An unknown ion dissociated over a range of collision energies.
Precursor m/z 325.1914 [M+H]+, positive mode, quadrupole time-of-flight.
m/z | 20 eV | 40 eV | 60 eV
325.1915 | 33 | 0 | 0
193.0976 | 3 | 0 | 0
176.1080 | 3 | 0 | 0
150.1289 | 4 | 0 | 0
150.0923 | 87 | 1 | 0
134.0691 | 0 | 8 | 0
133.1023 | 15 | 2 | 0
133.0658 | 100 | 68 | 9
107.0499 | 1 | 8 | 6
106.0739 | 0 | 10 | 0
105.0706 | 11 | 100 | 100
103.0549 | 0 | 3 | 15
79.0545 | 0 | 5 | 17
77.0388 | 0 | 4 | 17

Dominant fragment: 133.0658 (C9H9O+) at low energy, 105.0706 (C8H9+) at high energy.
- For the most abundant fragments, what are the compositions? 150.0923 C9H12NO+, 133.1023 C10H13+, 133.0658 C9H9O+, 105.0706 C8H9+, 103.0549 C8H7+, 79.0545 C6H7+, 77.0388 C6H5+
- Best-fit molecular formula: C20H24N2O2
- Structural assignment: O=C(NCC1COc2ccccc21)NC(C)Cc1ccccc1C
- Record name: 3-[(2,3-dihydro-1-benzofuran-3-yl)methyl]-1-[1-(2-methylphenyl)propan-2-yl]urea
